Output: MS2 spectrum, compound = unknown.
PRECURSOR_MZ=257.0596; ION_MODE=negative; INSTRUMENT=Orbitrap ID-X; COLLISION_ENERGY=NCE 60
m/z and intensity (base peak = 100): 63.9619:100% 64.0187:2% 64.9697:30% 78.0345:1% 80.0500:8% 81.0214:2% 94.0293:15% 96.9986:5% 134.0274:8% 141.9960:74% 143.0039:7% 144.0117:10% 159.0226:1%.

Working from [M-H]-: M = 257.0596 + 1.0073 = 258.0669 Da.
Candidate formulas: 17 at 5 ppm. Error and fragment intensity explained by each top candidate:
C11H7FN6O +1.3 ppm, 11%
C10H14N2O4S -2.1 ppm, 100%
C8H8F2N6O2 -3.1 ppm, 18%
C11H15FN2S2 +3.1 ppm, 6%
C10H14N2O4S accounts for m/z 63.9619 as O2S-, something the runner-up C8H8F2N6O2 cannot do.
Going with C10H14N2O4S here - most fragments fit it, -2.1 ppm off, RDBE 5.
Identify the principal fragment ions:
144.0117 C5H6NO2S-, loss of C5H7NO2
141.9960 C5H4NO2S-, loss of C5H9NO2
134.0274 C4H8NO2S-, loss of C6H5NO2
94.0293 C5H4NO-, loss of C5H9NO3S
80.0500 C5H6N-, loss of C5H7NO4S
64.9697 HO2S-, loss of C10H12N2O2
63.9619 O2S-, loss of C10H13N2O2
Fragments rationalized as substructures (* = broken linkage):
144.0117 *c1cc(S(*)(=O)=O)cn1C
141.9960 *c1cc(S(*)(=O)=O)cn1C
134.0274 *S(=O)(=O)N1CCCC1
80.0500 *c1cc(*)n(C)c1
ID: Cn1cc(S(=O)(=O)N2CCCC2)cc1C(=O)O  FORMULA: C10H14N2O4S
